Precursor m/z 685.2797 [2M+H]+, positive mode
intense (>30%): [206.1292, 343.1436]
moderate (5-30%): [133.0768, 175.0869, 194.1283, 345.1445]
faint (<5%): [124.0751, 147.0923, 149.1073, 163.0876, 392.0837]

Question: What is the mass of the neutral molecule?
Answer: 342.1362
Question: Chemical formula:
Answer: C14H22N4O4S
Question: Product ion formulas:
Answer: 343.1436 C14H23N4O4S+, 206.1292 C11H16N3O+, 194.1283 C10H16N3O+, 175.0869 C10H11N2O+, 133.0768 C8H9N2+
Question: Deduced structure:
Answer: Cn1cc(C2C(CNS(=O)(=O)C3COC3)CCC(=O)N2C)cn1
Question: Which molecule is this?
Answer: N-{[(2S,3R)-1-methyl-2-(1-methyl-1H-pyrazol-4-yl)-6-oxopiperidin-3-yl]methyl}oxetane-3-sulfonamide
Question: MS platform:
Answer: Bruker timsTOF Pro 2
Question: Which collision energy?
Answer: 20/40/60 eV combined
Question: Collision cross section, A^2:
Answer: 256.2
